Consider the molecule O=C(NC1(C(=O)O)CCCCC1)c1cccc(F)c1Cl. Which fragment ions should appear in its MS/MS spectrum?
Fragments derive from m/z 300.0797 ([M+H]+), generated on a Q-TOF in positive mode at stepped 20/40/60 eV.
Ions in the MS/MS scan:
strong (>30%): 128.991 156.987 254.075
medium (5-30%): 108.984
weak (<5%): 98.097
